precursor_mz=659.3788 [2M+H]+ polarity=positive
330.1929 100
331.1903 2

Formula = C17H23N5O2
Precursor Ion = C34H47N10O4+
Fragments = 330.1929 C17H24N5O2+
Instrument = Bruker timsTOF Pro 2
Collision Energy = 20 eV
Ccs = 278.5
